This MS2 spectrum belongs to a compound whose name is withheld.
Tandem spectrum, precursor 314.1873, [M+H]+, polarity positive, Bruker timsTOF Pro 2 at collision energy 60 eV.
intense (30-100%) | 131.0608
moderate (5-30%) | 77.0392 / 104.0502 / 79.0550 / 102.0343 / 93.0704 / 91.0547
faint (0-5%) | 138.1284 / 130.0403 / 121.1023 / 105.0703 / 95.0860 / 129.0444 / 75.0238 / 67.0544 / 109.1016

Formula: C18H23N3O2
Smiles: N#Cc1ccc(NCC(=O)N2CCC(O)C23CCCCC3)cc1
